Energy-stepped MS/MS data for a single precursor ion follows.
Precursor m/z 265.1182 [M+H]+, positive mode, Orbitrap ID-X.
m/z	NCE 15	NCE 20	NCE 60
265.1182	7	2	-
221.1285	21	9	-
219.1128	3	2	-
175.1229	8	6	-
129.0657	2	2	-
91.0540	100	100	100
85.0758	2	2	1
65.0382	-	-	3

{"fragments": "221.1285 C12H17N2O2+; 91.0540 C7H7+", "formula": "C13H16N2O4", "smiles": "C(=O)(OCc1ccccc1)N1CCNC(C(=O)O)C1"}
